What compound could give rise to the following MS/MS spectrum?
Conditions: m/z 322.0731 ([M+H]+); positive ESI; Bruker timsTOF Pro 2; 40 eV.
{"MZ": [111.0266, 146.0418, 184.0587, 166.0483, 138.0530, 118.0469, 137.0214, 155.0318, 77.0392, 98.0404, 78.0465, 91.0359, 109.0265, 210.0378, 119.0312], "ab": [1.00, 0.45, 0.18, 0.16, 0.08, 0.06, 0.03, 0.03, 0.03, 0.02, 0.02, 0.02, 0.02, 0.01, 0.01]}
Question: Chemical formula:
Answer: C13H14F3NO3S
Question: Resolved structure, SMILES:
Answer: Cc1ccc(CC(=O)N2CCC(C(=O)O)(C(F)(F)F)C2)s1
